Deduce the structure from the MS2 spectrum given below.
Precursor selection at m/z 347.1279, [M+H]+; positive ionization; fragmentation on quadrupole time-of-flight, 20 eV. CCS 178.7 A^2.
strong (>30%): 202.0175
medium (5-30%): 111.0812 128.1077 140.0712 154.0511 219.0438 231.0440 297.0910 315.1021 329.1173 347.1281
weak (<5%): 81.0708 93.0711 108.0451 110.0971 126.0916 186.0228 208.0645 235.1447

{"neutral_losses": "H2O (water) to 329.1173; CH4O (methanol) to 315.1021", "formula": "C14H22N2O6S", "rdbe": "5", "smiles": "COC(=O)c1cc(S(=O)(=O)NCC2(CCO)CCOC2)cn1C"}
